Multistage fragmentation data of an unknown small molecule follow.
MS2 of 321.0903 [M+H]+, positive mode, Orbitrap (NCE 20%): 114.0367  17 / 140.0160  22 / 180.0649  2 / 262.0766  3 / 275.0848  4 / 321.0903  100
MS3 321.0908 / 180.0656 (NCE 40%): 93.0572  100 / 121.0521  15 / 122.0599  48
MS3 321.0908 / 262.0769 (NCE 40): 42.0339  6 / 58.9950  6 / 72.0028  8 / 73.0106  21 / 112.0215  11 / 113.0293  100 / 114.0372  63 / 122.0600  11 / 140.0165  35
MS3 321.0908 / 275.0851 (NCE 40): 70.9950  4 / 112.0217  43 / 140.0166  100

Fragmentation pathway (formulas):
C15H17N2O4S+, minus C6H7NOS gives C9H10NO3+
C15H17N2O4S+, minus C2H3O2 gives C13H14N2O2S+
C15H17N2O4S+, minus CH2O2 gives C14H15N2O2S+
formula: C15H16N2O4S
smiles: Cc1nc(C)c(C(=O)Nc2ccc(OCC(=O)O)cc2C)s1
